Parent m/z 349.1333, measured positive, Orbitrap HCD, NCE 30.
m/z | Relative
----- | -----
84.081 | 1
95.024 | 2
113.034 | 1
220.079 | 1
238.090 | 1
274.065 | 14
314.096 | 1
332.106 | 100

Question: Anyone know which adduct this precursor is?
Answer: [M+H]+
Question: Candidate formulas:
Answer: C16H20N4O3S (+1.2 ppm), C14H22F2N4S2 (+1.8 ppm), C15H22ClFN2O4 (+2.3 ppm), C11H21ClN8OS (+3.6 ppm), C13H18F2N4O5 (+4.3 ppm); 44 CHNOPSFCl formulas within 5 ppm
Question: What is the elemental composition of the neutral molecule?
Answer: C16H20N4O3S
Question: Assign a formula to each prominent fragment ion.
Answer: 332.106 C16H18N3O3S+, 274.065 C13H12N3O2S+
Question: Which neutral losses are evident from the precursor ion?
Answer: H3N (ammonia) to 332.106
Question: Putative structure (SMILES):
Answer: CC1(C)Cc2c(sc(NC(=O)c3ccn[nH]3)c2C(N)=O)C(C)(C)O1
